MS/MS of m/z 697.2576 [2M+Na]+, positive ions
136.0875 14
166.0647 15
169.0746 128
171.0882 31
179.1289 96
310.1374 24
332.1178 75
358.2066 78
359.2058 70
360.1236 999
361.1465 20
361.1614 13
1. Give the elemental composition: C18H16FN5O
2. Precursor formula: C36H32F2N10NaO2+
3. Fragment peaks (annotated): 360.1236 C18H16FN5NaO+
4. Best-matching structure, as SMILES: O=C(c1cn(-c2ccc(F)cc2)nn1)N1CCCC1c1ccccn1
5. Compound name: 2-{1-[1-(4-fluorophenyl)-1H-1,2,3-triazole-4-carbonyl]pyrrolidin-2-yl}pyridine
6. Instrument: Bruker timsTOF Pro 2
7. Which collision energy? 60 eV
8. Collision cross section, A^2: 272.3
